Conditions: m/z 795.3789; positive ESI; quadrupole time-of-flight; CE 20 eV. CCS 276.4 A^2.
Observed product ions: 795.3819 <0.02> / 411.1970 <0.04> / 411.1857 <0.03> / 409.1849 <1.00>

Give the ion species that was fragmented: [2M+Na]+
So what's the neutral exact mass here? 386.1954
Which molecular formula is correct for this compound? C20H26N4O4
Identify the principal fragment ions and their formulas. 409.1849 C20H26N4NaO4+
How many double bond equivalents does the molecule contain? 10
